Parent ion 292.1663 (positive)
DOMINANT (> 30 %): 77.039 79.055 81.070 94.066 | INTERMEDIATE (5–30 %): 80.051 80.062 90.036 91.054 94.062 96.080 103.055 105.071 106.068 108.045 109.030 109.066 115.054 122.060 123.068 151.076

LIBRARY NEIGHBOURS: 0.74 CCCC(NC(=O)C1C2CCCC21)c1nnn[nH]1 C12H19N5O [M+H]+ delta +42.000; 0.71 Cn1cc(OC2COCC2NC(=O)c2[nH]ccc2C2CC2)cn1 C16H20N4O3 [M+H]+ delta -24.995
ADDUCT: [M+H]+
FORMULA: C15H21N3O3
GROUPS: amide, furan
SMILES: CC(=O)NC(C)(C)c1noc(-c2cc(C(C)C)oc2C)n1
INSTRUMENT: Bruker timsTOF Pro 2
COLLISION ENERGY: 60 eV
CCS: 172.4
